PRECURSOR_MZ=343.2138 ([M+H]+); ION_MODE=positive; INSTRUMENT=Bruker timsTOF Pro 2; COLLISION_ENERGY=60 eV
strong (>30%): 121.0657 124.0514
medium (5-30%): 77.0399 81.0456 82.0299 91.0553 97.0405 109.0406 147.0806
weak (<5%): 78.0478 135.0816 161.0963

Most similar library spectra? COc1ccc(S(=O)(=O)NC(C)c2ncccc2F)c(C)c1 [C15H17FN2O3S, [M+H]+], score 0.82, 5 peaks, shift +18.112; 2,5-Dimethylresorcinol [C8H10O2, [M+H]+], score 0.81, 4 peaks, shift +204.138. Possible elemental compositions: C19H26N4O2 (+2.8 ppm), C11H31ClN8S (-4.6 ppm), C16H32F2O3S (+7.3 ppm), C9H30N10S2 (-9.1 ppm), C12H31N4O5P (+9.7 ppm); 33 CHNOPSFCl formulas within 10 ppm. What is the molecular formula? C19H26N4O2. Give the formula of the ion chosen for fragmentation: C19H27N4O2+. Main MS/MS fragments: 124.0514 C5H6N3O+; 121.0657 C8H9O+; 82.0299 C4H4NO+. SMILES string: COc1ccc(CCC2CCN(C(=O)c3cnn(C)c3N)CC2)cc1.
